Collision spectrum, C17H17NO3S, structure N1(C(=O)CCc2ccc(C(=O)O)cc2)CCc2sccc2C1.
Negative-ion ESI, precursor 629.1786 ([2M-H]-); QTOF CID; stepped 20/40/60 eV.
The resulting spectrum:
109.0121 3 C6H5S-
148.0769 7 C9H10NO-
270.0960 17 C16H16NOS-
314.0863 100 C17H16NO3S-
Ion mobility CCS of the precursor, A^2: 241.6
